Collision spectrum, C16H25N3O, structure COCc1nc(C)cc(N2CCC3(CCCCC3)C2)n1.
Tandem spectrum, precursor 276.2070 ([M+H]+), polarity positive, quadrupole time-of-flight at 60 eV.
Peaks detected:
++ (5-30%):
95.0858 [C7H11+]; 66.0338 [C4H4N+]; 93.0448 [C5H5N2+]; 81.0446; 148.0876 [C8H10N3+]
+++ (30-100%):
107.0608 [C6H7N2+]; 138.1279 [C9H16N+]; 80.0495 [C5H6N+]
